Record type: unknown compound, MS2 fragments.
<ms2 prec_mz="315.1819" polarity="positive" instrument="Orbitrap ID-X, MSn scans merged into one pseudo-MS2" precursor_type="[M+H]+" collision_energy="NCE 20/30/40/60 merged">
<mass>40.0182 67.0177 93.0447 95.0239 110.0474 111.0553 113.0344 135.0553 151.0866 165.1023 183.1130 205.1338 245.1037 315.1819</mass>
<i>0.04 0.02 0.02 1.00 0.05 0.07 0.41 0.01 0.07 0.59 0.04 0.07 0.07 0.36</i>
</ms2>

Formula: C17H22N4O2
Smiles: CCC(CC)n1nccc1C(=O)N1CC(C)Oc2ncccc21
